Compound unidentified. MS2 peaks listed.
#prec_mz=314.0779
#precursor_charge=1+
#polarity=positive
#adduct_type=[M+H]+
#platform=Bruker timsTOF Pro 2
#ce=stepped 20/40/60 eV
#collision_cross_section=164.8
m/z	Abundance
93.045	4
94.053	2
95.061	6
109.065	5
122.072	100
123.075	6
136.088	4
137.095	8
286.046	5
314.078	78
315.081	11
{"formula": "C13H13F2N3O2S", "smiles": "CCN(c1ccc(C)nn1)S(=O)(=O)c1ccc(F)c(F)c1"}
